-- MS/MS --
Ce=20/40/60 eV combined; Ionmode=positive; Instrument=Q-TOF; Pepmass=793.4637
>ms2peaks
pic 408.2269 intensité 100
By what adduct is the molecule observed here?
[2M+Na]+
Empirical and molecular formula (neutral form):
C22H31N3O3
